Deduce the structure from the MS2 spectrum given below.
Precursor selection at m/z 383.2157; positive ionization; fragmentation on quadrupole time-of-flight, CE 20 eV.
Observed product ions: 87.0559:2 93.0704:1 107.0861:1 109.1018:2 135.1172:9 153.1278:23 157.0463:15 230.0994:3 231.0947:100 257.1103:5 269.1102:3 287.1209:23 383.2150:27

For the [M+H]+ case the neutral comes to 383.2157 - 1.0073 = 382.2084 Da.
Of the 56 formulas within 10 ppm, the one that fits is C20H28F2N2O3 (+4.2 ppm, RDBE 7).
Assign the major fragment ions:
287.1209 C13H17F2N2O3+, loss of C7H12
231.0947 C10H13F2N2O2+, loss of C10H16O
157.0463 C8H7F2O+, loss of C12H22N2O2
153.1278 C10H17O+, loss of C10H12F2N2O2
135.1172 C10H15+, loss of C10H14F2N2O3
Which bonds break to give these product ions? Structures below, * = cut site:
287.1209 *OCCC(*)NC(=O)N(C)Cc1ccc(OC(F)F)cc1
231.0947 *NC(=O)N(C)Cc1ccc(OC(F)F)cc1
157.0463 *Cc1ccc(OC(F)F)cc1
153.1278 *C1CCOC2(CCCCC2)C1
Solution: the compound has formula C20H28F2N2O3 and SMILES O=C(NC1CCOC2(CCCCC2)C1)N(C)Cc1ccc(OC(F)F)cc1.
